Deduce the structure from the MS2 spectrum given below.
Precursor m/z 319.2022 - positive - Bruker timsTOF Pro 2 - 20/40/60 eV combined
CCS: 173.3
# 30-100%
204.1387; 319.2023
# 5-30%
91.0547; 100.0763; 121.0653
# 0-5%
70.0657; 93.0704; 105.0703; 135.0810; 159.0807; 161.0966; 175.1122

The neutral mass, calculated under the [M+H]+ assumption, is 319.2022 - 1.0073 = 318.1949 Da.
17 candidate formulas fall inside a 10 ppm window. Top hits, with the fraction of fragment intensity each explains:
C18H26N2O3 +1.8 ppm, 100%
C12H27N6O2P +5.1 ppm, 97%
C11H23FN8O2 +6.7 ppm, 98%
Result: C18H26N2O3 (+1.8 ppm, RDBE 7). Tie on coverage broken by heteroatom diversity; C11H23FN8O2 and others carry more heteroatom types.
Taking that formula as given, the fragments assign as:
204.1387 C13H18NO+, loss of C5H9NO2
121.0653 C8H9O+, loss of C10H18N2O2
100.0763 C5H10NO+, loss of C13H17NO2; methylene-morpholinium
91.0547 C7H7+, loss of C11H20N2O3; benzyl/tropylium
Proposed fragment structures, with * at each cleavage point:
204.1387 *CN1CCCC1Cc1ccccc1OC
121.0653 *Cc1ccccc1OC
91.0547 *Cc1ccccc1*
We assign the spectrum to 2-{2-[(2-methoxyphenyl)methyl]pyrrolidin-1-yl}-1-(morpholin-4-yl)ethan-1-one, formula C18H26N2O3, SMILES COc1ccccc1CC1CCCN1CC(=O)N1CCOCC1.
